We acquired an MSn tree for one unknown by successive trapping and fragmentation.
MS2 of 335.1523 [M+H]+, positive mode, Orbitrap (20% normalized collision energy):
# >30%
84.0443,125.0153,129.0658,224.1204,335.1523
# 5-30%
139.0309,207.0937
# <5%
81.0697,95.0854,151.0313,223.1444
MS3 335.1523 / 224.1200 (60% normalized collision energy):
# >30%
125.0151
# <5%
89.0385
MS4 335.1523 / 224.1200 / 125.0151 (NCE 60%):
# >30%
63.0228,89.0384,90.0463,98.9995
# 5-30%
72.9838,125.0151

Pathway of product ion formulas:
C18H24ClN2O2+, minus C5H5NO2 gives C13H19ClN+, minus C6H13N gives C7H6Cl+
- Provide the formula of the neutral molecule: C18H23ClN2O2
- Assigned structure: O=C1CCC(C(=O)NCC2(c3ccc(Cl)cc3)CCCCC2)N1
